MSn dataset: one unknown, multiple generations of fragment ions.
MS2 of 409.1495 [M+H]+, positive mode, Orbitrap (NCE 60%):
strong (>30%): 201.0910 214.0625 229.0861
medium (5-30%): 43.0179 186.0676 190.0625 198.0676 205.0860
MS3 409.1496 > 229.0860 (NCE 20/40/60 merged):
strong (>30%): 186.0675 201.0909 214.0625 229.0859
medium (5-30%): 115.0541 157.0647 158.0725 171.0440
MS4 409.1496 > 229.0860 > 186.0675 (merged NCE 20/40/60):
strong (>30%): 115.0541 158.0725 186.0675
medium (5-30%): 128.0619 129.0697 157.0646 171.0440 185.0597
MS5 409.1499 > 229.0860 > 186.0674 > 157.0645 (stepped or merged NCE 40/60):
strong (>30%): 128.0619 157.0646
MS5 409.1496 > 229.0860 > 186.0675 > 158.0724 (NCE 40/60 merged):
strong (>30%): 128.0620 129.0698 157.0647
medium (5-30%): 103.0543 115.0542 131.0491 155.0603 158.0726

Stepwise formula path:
C20H25O9+ -(C6H12O6)-> C14H13O3+ -(C2H3O)-> C12H10O2+ -(CHO)-> C11H9O+
C20H25O9+ -(C6H12O6)-> C14H13O3+ -(C2H3O)-> C12H10O2+ -(CO)-> C11H10O+
What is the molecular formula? C20H24O9. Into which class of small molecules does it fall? Organooxygen compounds. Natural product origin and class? Polyketides / Naphthalenes. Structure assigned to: Tinnevellin glucoside. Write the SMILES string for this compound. COc1cc(OC2OC(CO)C(O)C(O)C2O)cc2cc(C)c(C(C)=O)c(O)c12.
